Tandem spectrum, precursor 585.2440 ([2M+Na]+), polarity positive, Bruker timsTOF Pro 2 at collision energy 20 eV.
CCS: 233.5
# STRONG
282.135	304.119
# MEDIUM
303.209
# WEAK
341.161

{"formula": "C15H15N5O"}
